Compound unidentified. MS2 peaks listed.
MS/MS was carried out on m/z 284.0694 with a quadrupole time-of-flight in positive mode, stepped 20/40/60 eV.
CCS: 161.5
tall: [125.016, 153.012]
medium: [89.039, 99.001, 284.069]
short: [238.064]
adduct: [M+H]+
neutral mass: 283.0611
fragments: 153.012 C8H6ClO+; 125.016 C7H6Cl+; 89.039 C7H5+
formula: C13H14ClNO4
groups: carboxylic acid; amide; benzene ring; morpholine; aryl chloride
smiles: Cc1cc(C(=O)N2CCOC(C(=O)O)C2)ccc1Cl
